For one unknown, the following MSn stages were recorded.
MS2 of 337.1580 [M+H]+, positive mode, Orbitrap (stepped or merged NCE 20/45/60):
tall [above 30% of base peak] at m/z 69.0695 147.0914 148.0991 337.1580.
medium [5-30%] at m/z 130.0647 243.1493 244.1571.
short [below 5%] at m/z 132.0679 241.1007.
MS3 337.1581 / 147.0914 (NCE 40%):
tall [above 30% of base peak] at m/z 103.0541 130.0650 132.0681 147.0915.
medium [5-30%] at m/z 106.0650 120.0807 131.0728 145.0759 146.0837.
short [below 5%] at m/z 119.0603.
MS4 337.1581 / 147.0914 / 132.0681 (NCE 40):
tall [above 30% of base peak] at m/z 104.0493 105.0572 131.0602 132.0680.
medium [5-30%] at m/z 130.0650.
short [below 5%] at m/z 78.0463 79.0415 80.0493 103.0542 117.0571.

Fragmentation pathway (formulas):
C17H25N2O3S+, minus C8H14O3S gives C9H11N2+, minus CH3 gives C8H8N2+
FORMULA: C17H24N2O3S
SMILES: CCS(=O)(=O)N1CCCc2ccc(NC(=O)C3CCCC3)cc21
